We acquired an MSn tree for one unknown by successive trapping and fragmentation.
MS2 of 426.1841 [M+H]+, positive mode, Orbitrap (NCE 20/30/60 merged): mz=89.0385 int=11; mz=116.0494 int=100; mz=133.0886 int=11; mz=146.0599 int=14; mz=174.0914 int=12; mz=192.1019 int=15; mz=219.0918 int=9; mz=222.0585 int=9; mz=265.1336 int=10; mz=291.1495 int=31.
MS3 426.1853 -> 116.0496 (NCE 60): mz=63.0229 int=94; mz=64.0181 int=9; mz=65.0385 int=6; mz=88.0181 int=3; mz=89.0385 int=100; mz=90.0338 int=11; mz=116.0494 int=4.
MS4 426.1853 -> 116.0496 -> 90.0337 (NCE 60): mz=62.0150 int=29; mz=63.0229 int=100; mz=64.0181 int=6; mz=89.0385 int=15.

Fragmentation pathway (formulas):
C23H28N3O3S+ -(C15H22N2O3S)-> C8H6N+ -(C2H2)-> C6H4N+
Q: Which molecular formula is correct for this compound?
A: C23H27N3O3S
Q: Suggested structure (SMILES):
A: c1cc(CN(CC(C)C)S(=O)(=O)c2ccc3c(c2)N(C(C)=O)CCC3)ccc1C#N
Q: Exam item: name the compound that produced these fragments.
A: 1-acetyl-N-[(4-cyanophenyl)methyl]-N-(2-methylpropyl)-1,2,3,4-tetrahydroquinoline-7-sulfonamide
